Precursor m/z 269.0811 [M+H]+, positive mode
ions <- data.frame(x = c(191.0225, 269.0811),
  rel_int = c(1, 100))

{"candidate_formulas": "C16H12O4 (+1.0 ppm), C14H14F2OS (+1.8 ppm), C9H9F5N4 (-3.4 ppm), C17H8N4 (-4.0 ppm); 16 CHNOPSFCl formulas within 5 ppm", "formula": "C16H12O4", "rdbe": "11", "instrument": "Orbitrap ID-X", "collision_energy": "20% (normalized)"}
